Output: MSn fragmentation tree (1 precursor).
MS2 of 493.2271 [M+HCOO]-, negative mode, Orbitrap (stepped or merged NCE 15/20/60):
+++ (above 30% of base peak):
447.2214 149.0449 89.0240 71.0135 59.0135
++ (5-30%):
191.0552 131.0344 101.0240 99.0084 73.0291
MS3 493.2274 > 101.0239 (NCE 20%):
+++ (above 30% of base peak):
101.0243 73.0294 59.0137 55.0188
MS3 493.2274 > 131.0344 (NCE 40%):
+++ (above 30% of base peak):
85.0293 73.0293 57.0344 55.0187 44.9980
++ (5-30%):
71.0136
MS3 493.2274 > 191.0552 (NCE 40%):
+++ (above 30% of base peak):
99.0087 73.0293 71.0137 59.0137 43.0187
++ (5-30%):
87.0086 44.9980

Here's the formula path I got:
C22H37O12- -(C18H32O9)-> C4H5O3-
C22H37O12- -(C17H30O8)-> C5H7O4-
C22H37O12- -(C15H26O6)-> C7H11O6-
Formula	C21H36O10
Smiles	CC(C)=CCCC(C)=CCOC1OC(COC2OCC(O)(CO)C2O)C(O)C(O)C1O
Main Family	Hypoxidaceae
